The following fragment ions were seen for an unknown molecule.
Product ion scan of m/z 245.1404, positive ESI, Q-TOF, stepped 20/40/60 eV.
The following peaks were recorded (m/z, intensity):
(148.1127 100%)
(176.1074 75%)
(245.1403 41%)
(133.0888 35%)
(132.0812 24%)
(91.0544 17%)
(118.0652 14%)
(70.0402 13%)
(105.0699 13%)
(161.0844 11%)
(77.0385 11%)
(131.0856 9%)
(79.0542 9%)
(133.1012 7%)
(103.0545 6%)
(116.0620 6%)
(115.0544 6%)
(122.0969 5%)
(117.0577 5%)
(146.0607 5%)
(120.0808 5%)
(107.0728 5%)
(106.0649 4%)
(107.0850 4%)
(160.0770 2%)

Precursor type [M+H]+; M(neutral) = 245.1404 - 1.0073 = 244.1331 Da.
Got 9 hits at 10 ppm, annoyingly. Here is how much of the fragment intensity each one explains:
C10H17FN4O2 -1.8 ppm, 85%
C13H16N4O +2.9 ppm, 100%
C11H21N2O2P -3.9 ppm, 61%
Scoring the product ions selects C13H16N4O (mass error +2.9 ppm, RDBE 8).
Observed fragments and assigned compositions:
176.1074 C11H14NO+, loss of C2H3N3
148.1127 C10H14N+, loss of C3H3N3O
133.0888 C9H11N+, loss of C4H6N3O
132.0812 C9H10N+, loss of C4H7N3O
118.0652 C8H8N+, loss of C5H9N3O
91.0544 C7H7+, loss of C6H10N4O
70.0402 C2H4N3+, loss of C11H13NO
Conclusion: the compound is Cc1cc(C)cc(NC(=O)C(C)n2cncn2)c1, formula C13H16N4O.
